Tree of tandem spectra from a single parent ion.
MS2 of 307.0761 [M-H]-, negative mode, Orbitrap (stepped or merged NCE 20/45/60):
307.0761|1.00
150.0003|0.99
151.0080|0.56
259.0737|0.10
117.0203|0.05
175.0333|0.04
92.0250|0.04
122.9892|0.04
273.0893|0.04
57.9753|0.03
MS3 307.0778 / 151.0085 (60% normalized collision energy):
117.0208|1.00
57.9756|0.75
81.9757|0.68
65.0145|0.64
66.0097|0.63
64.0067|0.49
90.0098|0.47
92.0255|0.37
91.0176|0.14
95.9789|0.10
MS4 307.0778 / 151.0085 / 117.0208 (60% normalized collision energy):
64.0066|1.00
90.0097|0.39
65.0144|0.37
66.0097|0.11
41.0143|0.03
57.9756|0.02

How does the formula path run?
C15H11N6S-, minus C10H8N2 gives C5H3N4S-, minus H2S gives C5HN4-
1. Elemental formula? C15H12N6S
2. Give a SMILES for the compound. Cc1nc2ccccc2nc1CSc1ncnc2nc[nH]c12
3. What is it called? 2-methyl-3-[(9H-purin-6-ylsulfanyl)methyl]quinoxaline
